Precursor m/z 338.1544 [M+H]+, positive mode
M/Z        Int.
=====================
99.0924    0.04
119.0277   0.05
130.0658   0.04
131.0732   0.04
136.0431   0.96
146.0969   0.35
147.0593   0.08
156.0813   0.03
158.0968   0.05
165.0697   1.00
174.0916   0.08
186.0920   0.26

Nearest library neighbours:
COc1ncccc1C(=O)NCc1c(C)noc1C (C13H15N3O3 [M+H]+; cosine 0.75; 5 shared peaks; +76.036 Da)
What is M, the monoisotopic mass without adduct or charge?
337.1460
State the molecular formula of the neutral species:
C16H23N3O3S
Assigned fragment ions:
186.0920 C12H12NO+, 174.0916 C11H12NO+, 147.0593 C5H11N2OS+, 146.0969 C10H12N+, 136.0431 C4H10NO2S+
Structure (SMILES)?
c1cc2c3c(c1)NC(=O)CN(CCNS(=O)(=O)CC)C3CCC2
Which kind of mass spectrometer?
Bruker timsTOF Pro 2
Energy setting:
40 eV
Collision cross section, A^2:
174.2
